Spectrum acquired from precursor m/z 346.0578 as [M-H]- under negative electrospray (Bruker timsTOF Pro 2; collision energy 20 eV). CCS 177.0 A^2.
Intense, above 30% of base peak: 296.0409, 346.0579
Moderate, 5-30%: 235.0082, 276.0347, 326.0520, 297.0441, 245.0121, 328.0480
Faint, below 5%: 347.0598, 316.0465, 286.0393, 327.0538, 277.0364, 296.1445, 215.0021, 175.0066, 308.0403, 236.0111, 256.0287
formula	C14H13ClF3N3O2
smiles	Cc1nn(-c2ccc(Cl)cc2)cc1C(=O)NC(CO)C(F)(F)F
